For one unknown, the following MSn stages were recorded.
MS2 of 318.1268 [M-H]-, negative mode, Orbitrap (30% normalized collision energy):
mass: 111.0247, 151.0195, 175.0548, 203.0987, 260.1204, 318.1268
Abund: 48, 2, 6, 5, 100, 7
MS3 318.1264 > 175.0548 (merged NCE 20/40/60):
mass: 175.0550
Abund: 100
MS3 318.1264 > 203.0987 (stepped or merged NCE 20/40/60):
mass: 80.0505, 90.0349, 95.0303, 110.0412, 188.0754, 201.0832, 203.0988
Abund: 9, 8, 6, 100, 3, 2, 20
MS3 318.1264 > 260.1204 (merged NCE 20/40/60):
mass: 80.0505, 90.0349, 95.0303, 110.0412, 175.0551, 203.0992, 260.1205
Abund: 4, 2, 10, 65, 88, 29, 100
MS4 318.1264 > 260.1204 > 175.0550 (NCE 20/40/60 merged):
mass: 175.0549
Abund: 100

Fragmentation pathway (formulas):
C16H17FN3O3- -(C2H2O2)-> C14H15FN3O-
Question: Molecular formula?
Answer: C16H18FN3O3
Question: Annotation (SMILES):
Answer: O=C(COc1ccc(F)cc1)Nc1cnn(C2CCOCC2)c1
